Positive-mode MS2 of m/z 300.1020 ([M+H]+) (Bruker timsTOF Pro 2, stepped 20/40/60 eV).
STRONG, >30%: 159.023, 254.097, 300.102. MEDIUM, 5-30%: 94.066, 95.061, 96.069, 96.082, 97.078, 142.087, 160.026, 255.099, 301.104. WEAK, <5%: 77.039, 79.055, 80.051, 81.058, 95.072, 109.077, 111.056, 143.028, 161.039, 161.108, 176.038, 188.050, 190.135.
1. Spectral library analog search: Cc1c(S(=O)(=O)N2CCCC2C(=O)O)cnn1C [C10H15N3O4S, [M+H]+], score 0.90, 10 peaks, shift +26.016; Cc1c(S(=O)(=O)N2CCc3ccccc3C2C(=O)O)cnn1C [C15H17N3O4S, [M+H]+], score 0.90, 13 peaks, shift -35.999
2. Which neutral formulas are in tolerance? C12H17N3O4S (+2.5 ppm), C15H16F3NS (-2.8 ppm), C15H14ClN5 (+3.2 ppm), C10H19F2N3OS2 (+3.2 ppm), C11H20F2NO2PS (+9.0 ppm); 43 CHNOPSFCl formulas within 10 ppm
3. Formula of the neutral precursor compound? C12H17N3O4S
4. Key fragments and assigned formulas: 254.097 C11H16N3O2S+, 159.023 C5H7N2O2S+, 142.087 C7H12NO2+, 97.078 C5H9N2+, 96.082 C6H10N+, 96.069 C5H8N2+, 95.061 C5H7N2+, 94.066 C6H8N+
5. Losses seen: CH2O2 (formic acid (or H2O + CO)) to 254.097
6. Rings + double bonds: 6
7. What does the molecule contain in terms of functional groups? carboxylic acid, sulfonamide, pyrazole
8. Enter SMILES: n1[nH]c(C)c(S(=O)(=O)N2CC3(CCC3)C2C(=O)O)c1C
